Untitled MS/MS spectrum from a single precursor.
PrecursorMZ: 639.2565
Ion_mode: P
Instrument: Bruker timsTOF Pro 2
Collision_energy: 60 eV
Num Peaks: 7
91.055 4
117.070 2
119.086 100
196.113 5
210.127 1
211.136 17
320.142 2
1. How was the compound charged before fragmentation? [2M+H]+
2. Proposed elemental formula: C17H21NO3S
3. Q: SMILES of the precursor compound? Cc1cc(C)cc(CNc2ccc(S(=O)(=O)CCO)cc2)c1
